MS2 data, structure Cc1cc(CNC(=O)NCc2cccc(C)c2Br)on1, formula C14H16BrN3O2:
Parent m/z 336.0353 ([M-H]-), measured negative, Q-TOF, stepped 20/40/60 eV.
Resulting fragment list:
m/z | Int. | assignment
:--- | :--- | :---
78.9189 | 100 | Br-
96.0097 | 6 | 
144.0472 | 7 | C9H6NO-
190.0090 | 2 | 
CCS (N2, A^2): 174.0
